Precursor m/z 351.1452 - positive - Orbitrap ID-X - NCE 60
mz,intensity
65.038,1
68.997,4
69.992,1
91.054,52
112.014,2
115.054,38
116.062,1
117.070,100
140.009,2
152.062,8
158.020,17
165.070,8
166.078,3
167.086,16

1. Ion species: [M+H]+
2. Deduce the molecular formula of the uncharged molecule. C19H18N4O3
3. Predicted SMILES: O=C(NCCC(c1ccccc1)c1ccccc1)c1n[nH]c(=O)[nH]c1=O
